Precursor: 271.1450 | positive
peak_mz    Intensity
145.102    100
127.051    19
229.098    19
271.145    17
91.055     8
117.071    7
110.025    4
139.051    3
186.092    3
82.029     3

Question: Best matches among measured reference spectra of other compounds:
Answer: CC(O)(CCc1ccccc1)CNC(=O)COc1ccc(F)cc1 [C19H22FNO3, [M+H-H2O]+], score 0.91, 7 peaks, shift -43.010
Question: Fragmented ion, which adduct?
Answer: [M+H]+
Question: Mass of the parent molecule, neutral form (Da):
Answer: 270.1368
Question: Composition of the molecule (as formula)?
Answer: C16H18N2O2
Question: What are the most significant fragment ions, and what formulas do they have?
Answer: 229.098 C13H13N2O2+; 145.102 C11H13+; 127.051 C5H7N2O2+; 117.071 C9H9+; 110.025 C5H4NO2+; 91.055 C7H7+
Question: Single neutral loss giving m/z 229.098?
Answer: C3H6
Question: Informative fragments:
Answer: 91.055 = benzyl/tropylium
Question: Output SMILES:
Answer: Cc1cc(C(=O)NC(Cc2ccccc2)C2CC2)on1
Question: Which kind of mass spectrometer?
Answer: Bruker timsTOF Pro 2
Question: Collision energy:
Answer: 20 eV
Question: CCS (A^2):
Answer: 163.2
